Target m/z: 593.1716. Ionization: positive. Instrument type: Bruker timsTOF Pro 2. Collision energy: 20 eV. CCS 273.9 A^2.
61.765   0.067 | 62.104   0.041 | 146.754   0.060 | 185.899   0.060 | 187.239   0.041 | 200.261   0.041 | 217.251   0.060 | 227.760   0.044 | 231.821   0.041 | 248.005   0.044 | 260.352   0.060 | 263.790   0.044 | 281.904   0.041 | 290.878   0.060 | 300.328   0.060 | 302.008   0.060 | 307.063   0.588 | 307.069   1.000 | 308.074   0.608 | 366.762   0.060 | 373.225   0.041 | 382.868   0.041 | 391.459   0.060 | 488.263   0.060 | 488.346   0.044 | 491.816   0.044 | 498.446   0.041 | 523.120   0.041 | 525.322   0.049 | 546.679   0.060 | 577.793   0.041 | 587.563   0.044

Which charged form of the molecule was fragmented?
[2M+Na]+
So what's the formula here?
C15H12FN3O2
Compound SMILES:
Cc1ccn(CC(=O)Nc2ccccc2F)c(=O)c1C#N
Name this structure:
2-(3-cyano-4-methyl-2-oxo-1,2-dihydropyridin-1-yl)-N-(2-fluorophenyl)acetamide
